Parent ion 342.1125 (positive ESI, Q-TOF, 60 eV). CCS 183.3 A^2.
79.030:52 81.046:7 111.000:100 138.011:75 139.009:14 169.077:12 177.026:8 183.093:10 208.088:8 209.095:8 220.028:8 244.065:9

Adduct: [M+H]+
Formula: C17H16ClN5O
Fragments: 244.065 C13H11ClN3+; 220.028 C10H7ClN3O+; 208.088 C13H10N3+; 183.093 C12H11N2+; 169.077 C11H9N2+; 111.000 C6H4Cl+; 81.046 C4H5N2+
Smiles: CC(C)c1c(NC(=O)c2cnccn2)cnn1-c1ccc(Cl)cc1
Name: N-[1-(4-chlorophenyl)-5-(propan-2-yl)-1H-pyrazol-4-yl]pyrazine-2-carboxamide
